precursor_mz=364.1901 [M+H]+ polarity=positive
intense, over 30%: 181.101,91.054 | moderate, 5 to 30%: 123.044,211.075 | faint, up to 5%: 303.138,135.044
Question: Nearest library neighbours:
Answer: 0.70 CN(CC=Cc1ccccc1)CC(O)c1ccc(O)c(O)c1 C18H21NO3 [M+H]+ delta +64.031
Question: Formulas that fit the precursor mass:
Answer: C21H27F2NS (-1.1 ppm), C23H25NO3 (-1.7 ppm), C16H31ClN3O2P (-3.9 ppm), C17H30ClNO5 (+4.3 ppm); 25 CHNOPSFCl formulas within 5 ppm
Question: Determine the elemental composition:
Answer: C23H25NO3
Question: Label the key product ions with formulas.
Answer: 211.075 C14H11O2+, 181.101 C14H13+, 91.054 C7H7+
Question: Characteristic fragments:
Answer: 91.054 = benzyl/tropylium
Question: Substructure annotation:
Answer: alcohol, secondary amine, benzene ring
Question: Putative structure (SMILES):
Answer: OCCNCc1ccc(OCc2ccccc2)c(OCc2ccccc2)c1
Question: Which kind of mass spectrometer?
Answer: Orbitrap ID-X
Question: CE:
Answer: NCE 20%
